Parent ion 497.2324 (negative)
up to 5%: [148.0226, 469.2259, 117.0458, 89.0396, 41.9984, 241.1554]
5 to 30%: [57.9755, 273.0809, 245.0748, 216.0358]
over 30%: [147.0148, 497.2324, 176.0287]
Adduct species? [M-H]-
Possible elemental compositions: C20H32ClFN10O2 (+2.9 ppm), C25H34N6O3S (-3.3 ppm), C33H38S2 (-3.6 ppm), C25H31F5N4O (-4.3 ppm); 116 CHNOPSFCl formulas within 5 ppm
Deduce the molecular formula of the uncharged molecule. C25H34N6O3S
Rings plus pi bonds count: 12
Class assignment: Carboxylic acids and derivatives / Amino acids, peptides, and analogues
Identify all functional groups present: amide; secondary amine; benzene ring; pyrrolidine
Structure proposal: CNC(C)C(=O)NC(C(=O)N1CCCC1C(=O)Nc1snnc1-c1ccccc1)C1CCCCC1
Which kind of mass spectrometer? Orbitrap ID-X, MSn scans merged into one pseudo-MS2
Which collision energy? merged NCE 20/30/40/60
